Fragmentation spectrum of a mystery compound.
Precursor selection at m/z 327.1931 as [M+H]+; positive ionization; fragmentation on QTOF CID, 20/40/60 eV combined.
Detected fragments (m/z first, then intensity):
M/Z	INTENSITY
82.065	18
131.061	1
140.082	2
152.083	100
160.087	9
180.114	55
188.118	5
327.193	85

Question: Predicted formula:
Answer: C17H22N6O
Question: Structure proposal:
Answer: C(#N)c1c(C)cc(C)nc1NCCCn1nc2n(c1=O)CCCC2
